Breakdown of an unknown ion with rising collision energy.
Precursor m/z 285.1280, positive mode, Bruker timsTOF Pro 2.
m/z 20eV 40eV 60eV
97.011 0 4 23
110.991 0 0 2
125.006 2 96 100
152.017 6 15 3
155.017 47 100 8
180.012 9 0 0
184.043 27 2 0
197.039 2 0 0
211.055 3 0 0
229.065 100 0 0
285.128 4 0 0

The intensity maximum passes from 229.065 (C9H13N2O3S+) at low energy to 125.006 (C6H5OS+) at high energy.
ADDUCT	[M+H]+
FRAGMENTS	229.065 C9H13N2O3S+, 184.043 C8H10NO2S+, 155.017 C7H7O2S+, 152.017 C7H6NOS+, 125.006 C6H5OS+, 97.011 C5H5S+
FORMULA	C13H20N2O3S
SMILES	COC(=O)c1sccc1CN(CC(N)=O)C(C)(C)C
